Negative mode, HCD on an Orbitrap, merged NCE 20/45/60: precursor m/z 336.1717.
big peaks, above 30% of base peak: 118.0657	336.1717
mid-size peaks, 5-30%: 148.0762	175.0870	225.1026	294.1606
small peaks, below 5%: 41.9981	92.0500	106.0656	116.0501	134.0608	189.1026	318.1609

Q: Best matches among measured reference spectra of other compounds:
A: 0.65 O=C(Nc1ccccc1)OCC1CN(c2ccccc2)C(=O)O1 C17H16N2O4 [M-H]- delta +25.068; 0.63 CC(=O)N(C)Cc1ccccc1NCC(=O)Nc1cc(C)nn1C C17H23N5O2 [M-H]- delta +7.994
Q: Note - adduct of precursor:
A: [M-H]-
Q: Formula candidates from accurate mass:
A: C20H23N3O2 (-0.1 ppm), C17H24FN3O3 (-3.5 ppm), C13H20FN9O (+4.4 ppm); 14 CHNOPSFCl formulas within 5 ppm
Q: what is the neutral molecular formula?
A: C20H23N3O2
Q: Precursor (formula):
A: C20H22N3O2-
Q: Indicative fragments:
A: 41.9981 = cyanate
Q: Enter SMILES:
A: c1(C(=O)N2CCN(c3ccccc3)CC2)ccc(C)c(NC(C)=O)c1
